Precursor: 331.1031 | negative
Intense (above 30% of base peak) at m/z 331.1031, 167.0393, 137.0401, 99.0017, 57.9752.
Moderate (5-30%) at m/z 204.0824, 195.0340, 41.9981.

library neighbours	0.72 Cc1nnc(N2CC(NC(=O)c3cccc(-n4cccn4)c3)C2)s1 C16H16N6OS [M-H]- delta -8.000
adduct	[M-H]-
neutral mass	332.1107
formula	C16H17FN4OS
fragments	195.0340 C7H7N4OS-, 167.0393 C6H7N4S-, 99.0017 C3H3N2S-, 41.9981 CNO-
diagnostic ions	41.9981 = cyanate
smiles	Cc1nnc(N2CC(NC(=O)C3(c4ccc(F)cc4)CC3)C2)s1
name	1-(4-Fluorophenyl)-N-[1-(5-methyl-1,3,4-thiadiazol-2-yl)azetidin-3-yl]cyclopropane-1-carboxamide
instrument	Orbitrap ID-X
collision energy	NCE 30
